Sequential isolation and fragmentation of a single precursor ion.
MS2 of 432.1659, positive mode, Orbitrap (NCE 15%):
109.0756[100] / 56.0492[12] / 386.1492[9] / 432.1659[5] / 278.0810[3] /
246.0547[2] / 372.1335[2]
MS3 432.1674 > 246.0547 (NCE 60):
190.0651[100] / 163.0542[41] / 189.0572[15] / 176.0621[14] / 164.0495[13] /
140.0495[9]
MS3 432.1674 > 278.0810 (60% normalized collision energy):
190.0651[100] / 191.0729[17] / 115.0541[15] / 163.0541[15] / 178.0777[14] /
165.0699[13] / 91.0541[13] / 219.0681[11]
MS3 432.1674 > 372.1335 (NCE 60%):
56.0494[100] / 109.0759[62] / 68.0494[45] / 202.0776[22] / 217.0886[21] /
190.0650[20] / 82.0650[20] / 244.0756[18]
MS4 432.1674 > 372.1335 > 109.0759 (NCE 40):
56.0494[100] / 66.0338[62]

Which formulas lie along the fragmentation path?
C23H22N5O4+ -(C7H14N4O2)-> C16H8NO2+
C23H22N5O4+ -(C6H10N4O)-> C17H12NO3+
C23H22N5O4+ -(CH4N2O)-> C22H18N3O3+
Adduct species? [M+H]+. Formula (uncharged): C23H21N5O4. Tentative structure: COC(=O)c1cccc(C#Cc2cccc(NC(=O)N3CCn4nnc(CO)c4C3)c2)c1.
